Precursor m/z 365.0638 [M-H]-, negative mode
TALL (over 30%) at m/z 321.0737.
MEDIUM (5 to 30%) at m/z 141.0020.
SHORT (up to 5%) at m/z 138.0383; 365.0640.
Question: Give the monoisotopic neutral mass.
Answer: 366.0708
Question: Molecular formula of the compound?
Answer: C16H18N2O4S2
Question: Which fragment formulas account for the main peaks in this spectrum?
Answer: 321.0737 C15H17N2O2S2-; 141.0020 C6H5O2S-
Question: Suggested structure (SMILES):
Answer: O=C(O)c1sccc1CN1CCN(S(=O)(=O)c2ccccc2)CC1
Question: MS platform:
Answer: Bruker timsTOF Pro 2
Question: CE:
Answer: 20 eV
Question: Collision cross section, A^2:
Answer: 254.4
